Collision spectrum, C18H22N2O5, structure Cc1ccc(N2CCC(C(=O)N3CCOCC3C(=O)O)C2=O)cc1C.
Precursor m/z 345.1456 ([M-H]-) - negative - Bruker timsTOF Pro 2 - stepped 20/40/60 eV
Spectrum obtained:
BIG PEAKS, > 30 %: m/z 301.156 [C17H21N2O3-], 188.108 [C12H14NO-], 130.051 [C5H8NO3-]
MID-SIZE PEAKS, 5–30 %: m/z 345.144 [C18H21N2O5-], 160.113 [C11H14N-]
